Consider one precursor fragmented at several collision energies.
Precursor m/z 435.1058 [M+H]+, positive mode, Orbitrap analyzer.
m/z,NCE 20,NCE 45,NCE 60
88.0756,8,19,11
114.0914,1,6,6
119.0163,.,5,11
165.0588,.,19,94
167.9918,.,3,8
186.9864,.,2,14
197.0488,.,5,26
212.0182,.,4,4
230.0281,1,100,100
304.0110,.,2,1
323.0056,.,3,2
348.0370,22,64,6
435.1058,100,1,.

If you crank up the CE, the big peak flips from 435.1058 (C17H24FN2O6S2+) to 230.0281 (C9H9FNO3S+).
Formula:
C17H23FN2O6S2
Which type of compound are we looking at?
Benzoic acids and derivatives
Which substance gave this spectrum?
5-[(1,1-dioxidotetrahydro-3-thienyl)sulfonyl]-2-fluoro-N-[2-(4-morpholinyl)ethyl]benzamide
Please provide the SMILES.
c1(C(=O)NCCN2CCOCC2)cc(S(=O)(=O)C2CCS(=O)(=O)C2)ccc1F
